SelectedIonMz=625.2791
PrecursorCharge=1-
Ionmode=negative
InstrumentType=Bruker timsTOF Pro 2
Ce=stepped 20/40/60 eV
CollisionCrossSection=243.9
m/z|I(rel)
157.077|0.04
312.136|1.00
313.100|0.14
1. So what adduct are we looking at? [2M-H]-
2. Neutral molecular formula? C17H19N3O3
3. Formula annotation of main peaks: 312.136 C17H18N3O3-, 157.077 C10H9N2-
4. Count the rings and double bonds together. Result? 10
5. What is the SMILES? Cc1nn(-c2ccccc2)cc1C(=O)NC1CCC(C(=O)O)C1
